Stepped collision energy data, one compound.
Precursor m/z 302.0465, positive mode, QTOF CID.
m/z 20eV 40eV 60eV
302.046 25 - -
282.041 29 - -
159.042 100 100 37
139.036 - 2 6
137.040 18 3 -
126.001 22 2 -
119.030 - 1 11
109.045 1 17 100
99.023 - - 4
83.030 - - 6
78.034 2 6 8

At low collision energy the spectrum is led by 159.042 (C8H6F3+); at high energy, 109.045 (C7H6F+) takes over.
{"adduct": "[M+H]+", "formula": "C13H10F3NO2S", "smiles": "O=S(=O)(Cc1ccccc1C(F)(F)F)c1ccccn1"}
